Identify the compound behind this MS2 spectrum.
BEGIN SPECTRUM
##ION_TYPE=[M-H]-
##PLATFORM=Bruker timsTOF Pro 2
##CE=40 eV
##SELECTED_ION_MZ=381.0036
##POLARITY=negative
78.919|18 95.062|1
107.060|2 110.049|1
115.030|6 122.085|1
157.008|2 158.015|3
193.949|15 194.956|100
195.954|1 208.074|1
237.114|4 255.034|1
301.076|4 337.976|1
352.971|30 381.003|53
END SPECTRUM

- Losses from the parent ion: C2H4 (ethylene) to 352.971; BrH (hydrogen bromide) to 301.076
- MolecularFormula: C14H15BrN4O2S
- Canonical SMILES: Cc1c(S(=O)(=O)Nc2cc(Br)ccc2C#N)c(C)nn1CC
